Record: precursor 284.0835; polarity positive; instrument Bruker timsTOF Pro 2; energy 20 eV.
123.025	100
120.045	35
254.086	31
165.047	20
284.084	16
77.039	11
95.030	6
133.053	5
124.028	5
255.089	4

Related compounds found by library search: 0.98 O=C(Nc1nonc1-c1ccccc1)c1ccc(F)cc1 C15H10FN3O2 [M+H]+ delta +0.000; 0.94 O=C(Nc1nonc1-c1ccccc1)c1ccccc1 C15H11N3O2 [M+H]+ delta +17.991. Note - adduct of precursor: [M+H]+. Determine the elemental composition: C15H10FN3O2. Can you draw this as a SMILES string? c1ccccc1-c1nonc1NC(=O)c1cccc(F)c1.
